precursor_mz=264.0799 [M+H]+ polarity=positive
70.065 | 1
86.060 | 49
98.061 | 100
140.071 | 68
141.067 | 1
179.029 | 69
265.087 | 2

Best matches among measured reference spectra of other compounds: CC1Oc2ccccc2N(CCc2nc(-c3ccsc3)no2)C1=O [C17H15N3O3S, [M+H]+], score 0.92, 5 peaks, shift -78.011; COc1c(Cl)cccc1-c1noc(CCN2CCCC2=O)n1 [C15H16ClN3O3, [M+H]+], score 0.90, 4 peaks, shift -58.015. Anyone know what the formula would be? C12H13N3O2S. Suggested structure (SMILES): O=C1CCCN1CCc1nc(-c2ccsc2)no1. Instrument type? Bruker timsTOF Pro 2. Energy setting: 20 eV. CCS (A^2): 155.7.
